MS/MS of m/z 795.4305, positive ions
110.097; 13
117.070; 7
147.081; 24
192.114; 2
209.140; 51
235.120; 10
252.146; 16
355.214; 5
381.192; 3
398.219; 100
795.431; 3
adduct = [2M+H]+
formula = C21H27N5O3
precursor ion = C42H55N10O6+
fragments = 398.219 C21H28N5O3+; 381.192 C21H25N4O3+; 252.146 C11H18N5O2+; 235.120 C11H15N4O2+; 209.140 C10H17N4O+; 147.081 C10H11O+; 117.070 C9H9+; 110.097 C7H12N+
smiles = Cn1c(C2C(C3CC3)CCN2C(=O)NCc2ccc3c(c2)COCC3)n[nH]c1=O
instrument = Bruker timsTOF Pro 2
collision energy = stepped 20/40/60 eV
ccs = 259.1
